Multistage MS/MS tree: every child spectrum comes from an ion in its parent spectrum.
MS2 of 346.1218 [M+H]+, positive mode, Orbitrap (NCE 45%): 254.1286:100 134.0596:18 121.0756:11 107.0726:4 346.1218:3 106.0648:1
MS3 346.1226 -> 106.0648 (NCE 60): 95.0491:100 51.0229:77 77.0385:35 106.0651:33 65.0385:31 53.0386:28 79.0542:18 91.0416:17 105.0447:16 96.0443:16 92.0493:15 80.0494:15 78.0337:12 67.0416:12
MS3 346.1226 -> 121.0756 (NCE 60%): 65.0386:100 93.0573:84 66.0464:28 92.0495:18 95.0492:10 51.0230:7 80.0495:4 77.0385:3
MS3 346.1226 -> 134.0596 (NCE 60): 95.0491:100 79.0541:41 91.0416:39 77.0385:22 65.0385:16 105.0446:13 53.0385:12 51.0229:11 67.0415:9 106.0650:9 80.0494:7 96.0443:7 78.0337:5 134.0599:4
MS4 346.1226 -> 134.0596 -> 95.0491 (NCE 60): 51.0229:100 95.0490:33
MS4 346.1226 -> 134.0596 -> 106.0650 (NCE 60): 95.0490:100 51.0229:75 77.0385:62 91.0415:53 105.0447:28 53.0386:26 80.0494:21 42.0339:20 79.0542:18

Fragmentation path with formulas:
C17H20N3O3S+ -(C10H12N2O3S)-> C7H8N+
C17H20N3O3S+ -(C10H11NO3S)-> C7H9N2+
C17H20N3O3S+ -(C9H12N2O2S)-> C8H8NO+ -(C2HN)-> C6H7O+
C17H20N3O3S+ -(C9H12N2O2S)-> C8H8NO+ -(CO)-> C7H8N+
Question: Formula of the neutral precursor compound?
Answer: C17H19N3O3S
Question: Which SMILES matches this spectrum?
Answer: Cc1ccc(CC(=O)Nc2cccc(N3CCCS3(=O)=O)c2)cn1
